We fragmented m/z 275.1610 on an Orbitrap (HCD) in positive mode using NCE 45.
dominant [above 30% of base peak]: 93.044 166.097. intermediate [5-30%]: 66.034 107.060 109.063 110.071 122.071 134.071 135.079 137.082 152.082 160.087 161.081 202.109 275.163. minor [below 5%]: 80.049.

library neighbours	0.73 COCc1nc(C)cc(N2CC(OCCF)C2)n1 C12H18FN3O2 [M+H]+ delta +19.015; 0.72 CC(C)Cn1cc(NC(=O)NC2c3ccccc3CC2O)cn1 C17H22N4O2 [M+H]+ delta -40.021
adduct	[M+H]+
neutral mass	274.1542
candidate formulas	C13H26N2S2 (-0.1 ppm), C13H18N6O (-1.8 ppm), C15H21F3O (-2.6 ppm), C8H18F4N6 (+3.0 ppm), C12H22N2O5 (+3.1 ppm); 6 CHNOPSFCl formulas within 5 ppm
formula	C13H18N6O
fragments	166.097 C8H12N3O+; 152.082 C7H10N3O+; 110.071 C5H8N3+; 109.063 C5H7N3+; 93.044 C5H5N2+
groups	methoxy; pyrimidine
smiles	COCc1nc(C)cc(N2CC(c3n[nH]c(C)n3)C2)n1
